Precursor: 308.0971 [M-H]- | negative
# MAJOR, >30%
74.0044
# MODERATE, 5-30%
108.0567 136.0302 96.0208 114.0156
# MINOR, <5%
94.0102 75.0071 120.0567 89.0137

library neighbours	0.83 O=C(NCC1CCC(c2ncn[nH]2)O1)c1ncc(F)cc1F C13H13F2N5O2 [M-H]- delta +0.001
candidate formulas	C15H17ClFN3O (-0.1 ppm), C16H15N5S (-1.4 ppm), C13H13F2N5O2 (+2.1 ppm), C10H17F2N5O2S (-8.8 ppm); 41 CHNOPSFCl formulas within 10 ppm
formula	C13H13F2N5O2
groups	amide; pyridine; aryl fluoride
smiles	O=C(NCC1CCOC1c1ncn[nH]1)c1ncc(F)cc1F
instrument	Bruker timsTOF Pro 2
collision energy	60 eV
ccs	167.8
